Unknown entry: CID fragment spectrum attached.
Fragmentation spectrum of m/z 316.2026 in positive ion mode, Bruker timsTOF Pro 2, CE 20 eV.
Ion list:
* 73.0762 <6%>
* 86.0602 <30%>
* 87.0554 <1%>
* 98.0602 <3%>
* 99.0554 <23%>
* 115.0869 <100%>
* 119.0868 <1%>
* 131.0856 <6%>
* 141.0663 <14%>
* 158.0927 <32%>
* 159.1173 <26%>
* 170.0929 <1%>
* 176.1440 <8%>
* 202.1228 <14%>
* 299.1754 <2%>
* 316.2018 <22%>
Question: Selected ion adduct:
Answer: [M+H]+
Question: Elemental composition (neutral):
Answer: C18H25N3O2
Question: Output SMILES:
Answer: Cc1ccc(C2(CNC(=O)N3CCNC(=O)CC3)CC2)c(C)c1
